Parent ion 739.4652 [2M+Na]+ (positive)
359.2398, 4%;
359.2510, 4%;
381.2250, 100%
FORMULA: C20H30N4O2
INSTRUMENT: Bruker timsTOF Pro 2
COLLISION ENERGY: 20 eV
CCS: 280.7
